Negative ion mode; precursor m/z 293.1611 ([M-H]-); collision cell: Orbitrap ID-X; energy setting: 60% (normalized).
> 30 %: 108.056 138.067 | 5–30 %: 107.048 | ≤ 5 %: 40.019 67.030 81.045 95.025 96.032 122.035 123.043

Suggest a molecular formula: C14H22N4O3
Substructures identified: methoxy; urea; pyrimidine
Structure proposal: COCc1cc(NC(=O)NC2CCOC(C)(C)C2)ncn1
